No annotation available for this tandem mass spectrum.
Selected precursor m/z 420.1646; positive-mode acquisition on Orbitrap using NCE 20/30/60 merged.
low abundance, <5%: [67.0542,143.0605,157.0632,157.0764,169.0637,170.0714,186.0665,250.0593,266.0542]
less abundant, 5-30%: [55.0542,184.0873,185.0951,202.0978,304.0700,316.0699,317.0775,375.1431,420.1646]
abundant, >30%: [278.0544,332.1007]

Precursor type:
[M+H]+
Which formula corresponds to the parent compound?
C20H20F3N5O2
Putative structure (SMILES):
CC(NCc1nc2ccc(Oc3cc(F)c(F)c(F)c3)nc2n1C1CCC1)C(N)=O
